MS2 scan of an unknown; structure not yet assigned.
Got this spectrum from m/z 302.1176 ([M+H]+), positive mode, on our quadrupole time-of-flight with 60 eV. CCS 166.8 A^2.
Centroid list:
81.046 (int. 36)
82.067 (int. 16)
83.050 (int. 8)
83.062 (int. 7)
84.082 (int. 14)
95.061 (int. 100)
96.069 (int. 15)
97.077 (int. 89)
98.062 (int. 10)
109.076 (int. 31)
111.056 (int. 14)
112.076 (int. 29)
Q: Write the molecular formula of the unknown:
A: C12H19N3O4S
Q: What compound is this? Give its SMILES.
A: C1OCCC2C1OCCN2S(=O)(=O)c1c(C)cnn1C
